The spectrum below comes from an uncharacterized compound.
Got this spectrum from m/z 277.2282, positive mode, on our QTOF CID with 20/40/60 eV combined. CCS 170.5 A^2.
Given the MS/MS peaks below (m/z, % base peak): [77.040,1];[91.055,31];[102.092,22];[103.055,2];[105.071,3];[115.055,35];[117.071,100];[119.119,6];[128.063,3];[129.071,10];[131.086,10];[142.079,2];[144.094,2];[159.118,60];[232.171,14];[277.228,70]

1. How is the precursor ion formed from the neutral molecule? [M+H]+
2. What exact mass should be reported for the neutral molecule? 276.2202
3. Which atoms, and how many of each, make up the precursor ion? C17H29N2O+
4. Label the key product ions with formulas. 159.118 C12H15+; 117.071 C9H9+; 115.055 C9H7+; 102.092 C5H12NO+; 91.055 C7H7+
5. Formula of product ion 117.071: C9H9+
6. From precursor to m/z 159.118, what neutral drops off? C5H14N2O
7. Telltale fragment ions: 91.055 = benzyl/tropylium
8. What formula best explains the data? C17H28N2O
9. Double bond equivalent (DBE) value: 5
10. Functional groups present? alcohol; secondary amine; tertiary amine; benzene ring
11. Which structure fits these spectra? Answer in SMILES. CN(C)CC(O)CNC1CC(c2ccccc2)C1(C)C
